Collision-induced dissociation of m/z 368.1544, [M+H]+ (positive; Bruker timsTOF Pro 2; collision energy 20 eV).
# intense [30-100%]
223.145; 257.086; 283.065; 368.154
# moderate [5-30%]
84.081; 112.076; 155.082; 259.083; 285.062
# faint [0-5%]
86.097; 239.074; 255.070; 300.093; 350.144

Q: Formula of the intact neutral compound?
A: C18H23ClFN3O2
Q: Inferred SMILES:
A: O=C(Nc1ccc(F)c(Cl)c1)C1CCCN(C(=O)NC2CCCC2)C1
